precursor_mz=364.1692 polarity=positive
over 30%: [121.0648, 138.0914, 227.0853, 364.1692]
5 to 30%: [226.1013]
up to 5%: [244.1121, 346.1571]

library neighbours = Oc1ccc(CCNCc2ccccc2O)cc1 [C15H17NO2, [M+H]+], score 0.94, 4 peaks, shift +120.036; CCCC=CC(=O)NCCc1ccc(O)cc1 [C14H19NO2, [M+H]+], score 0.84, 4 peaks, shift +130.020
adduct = [M+H]+
neutral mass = 363.1617
candidate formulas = C18H25N3O3S (+0.7 ppm), C13H28F2NO6P (-0.8 ppm), C19H18FN7 (+3.2 ppm); 35 CHNOPSFCl formulas within 5 ppm
formula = C18H25N3O3S
precursor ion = C18H26N3O3S+
fragments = 226.1013 C10H16N3OS+; 138.0914 C8H12NO+; 121.0648 C8H9O+
class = Biotin and derivatives
smiles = O=C(CCCCC1SCC2NC(=O)NC21)NCCc1ccc(O)cc1
name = Biotinyl tyramide
instrument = Orbitrap ID-X
collision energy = NCE 20
